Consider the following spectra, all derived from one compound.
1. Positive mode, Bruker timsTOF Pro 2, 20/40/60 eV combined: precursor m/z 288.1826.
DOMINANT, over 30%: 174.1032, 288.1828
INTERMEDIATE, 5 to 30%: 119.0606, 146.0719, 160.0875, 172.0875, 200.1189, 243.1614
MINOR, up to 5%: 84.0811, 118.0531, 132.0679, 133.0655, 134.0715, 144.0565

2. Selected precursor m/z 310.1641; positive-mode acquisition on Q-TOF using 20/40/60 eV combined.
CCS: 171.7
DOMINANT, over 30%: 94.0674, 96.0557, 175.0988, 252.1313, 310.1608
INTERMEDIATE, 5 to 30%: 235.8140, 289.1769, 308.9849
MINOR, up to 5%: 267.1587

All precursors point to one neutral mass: 287.1753 from 288.1826 as [M+H]+; 287.1749 from 310.1641 as [M+Na]+.
{"formula": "C15H21N5O", "fragments": "from the [M+H]+ precursor, 243.1614 C14H19N4+, 200.1189 C12H14N3+, 174.1032 C10H12N3+, 160.0875 C9H10N3+, 146.0719 C8H8N3+", "smiles": "CC(C(N)=O)N1CCCN(c2nc3ccccc3[nH]2)CC1"}
